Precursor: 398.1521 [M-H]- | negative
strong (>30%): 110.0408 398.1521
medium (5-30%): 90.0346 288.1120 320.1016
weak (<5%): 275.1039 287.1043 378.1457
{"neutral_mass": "399.1608", "formula": "C22H18FN7", "fragments": "288.1120 C16H12N6-, 110.0408 C6H5FN-, 90.0346 C6H4N-", "smiles": "Cc1cccc(-c2[nH]c(CNc3ccccc3F)nc2-c2ccc3ncnn3c2)n1", "name": "vactosertib", "instrument": "Orbitrap ID-X", "collision_energy": "merged NCE 20/45/60"}
